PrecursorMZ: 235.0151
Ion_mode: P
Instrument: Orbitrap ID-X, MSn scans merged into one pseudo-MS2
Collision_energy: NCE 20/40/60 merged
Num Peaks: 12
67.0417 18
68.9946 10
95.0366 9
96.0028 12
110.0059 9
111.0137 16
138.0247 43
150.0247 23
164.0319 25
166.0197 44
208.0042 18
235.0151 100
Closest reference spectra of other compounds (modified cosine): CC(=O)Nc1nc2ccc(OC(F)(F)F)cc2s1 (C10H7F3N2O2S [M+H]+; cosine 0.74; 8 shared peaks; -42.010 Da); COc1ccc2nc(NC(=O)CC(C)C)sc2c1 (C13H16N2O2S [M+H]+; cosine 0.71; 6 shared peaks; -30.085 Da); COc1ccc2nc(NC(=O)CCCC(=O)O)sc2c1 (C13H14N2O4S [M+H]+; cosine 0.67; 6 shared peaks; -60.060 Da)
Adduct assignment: [M+H]+
Mass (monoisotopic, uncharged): 234.0075
Possible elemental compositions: C8H5F3N2OS (+1.5 ppm), C7H7ClF4O2 (+3.2 ppm), C4H9Cl2FN4O2 (-3.6 ppm), C7H4F2N2O5 (-4.3 ppm); 13 CHNOPSFCl formulas within 5 ppm
MolecularFormula: C8H5F3N2OS
Chemotaxonomic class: Benzothiazoles
What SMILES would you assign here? Nc1nc2ccc(OC(F)(F)F)cc2s1
Substance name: riluzole
